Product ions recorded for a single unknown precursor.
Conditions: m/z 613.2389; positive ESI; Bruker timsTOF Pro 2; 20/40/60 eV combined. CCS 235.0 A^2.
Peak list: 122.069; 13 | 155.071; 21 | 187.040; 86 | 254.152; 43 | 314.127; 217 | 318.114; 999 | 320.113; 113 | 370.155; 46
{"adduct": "[2M+Na]+", "formula": "C15H21NO3S", "smiles": "Cc1cccc2c1N(S(=O)(=O)CCC1CCCO1)CC2"}
